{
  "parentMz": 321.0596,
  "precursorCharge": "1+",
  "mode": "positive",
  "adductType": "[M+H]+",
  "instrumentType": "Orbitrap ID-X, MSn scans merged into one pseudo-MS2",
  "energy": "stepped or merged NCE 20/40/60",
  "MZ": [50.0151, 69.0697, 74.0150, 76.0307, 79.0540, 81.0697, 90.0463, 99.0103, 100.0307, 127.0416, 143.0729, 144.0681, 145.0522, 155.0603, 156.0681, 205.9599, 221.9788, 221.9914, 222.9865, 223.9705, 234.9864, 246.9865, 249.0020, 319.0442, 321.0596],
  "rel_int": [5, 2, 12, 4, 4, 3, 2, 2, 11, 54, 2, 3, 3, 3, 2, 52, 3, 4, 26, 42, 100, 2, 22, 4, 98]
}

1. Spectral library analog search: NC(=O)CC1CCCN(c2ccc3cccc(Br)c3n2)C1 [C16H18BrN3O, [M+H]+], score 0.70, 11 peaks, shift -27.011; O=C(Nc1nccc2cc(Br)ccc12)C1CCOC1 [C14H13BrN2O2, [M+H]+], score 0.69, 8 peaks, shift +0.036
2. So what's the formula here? C15H17BrN2O
3. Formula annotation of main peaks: 234.9864 C10H8BrN2+, 205.9599 C9H5BrN+, 127.0416 C9H5N+
4. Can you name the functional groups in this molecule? alcohol; benzene ring; pyridine; piperidine; aryl bromide
5. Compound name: [1-(7-bromoquinolin-2-yl)piperidin-4-yl]methanol
6. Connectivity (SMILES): OCC1CCN(c2ccc3ccc(Br)cc3n2)CC1
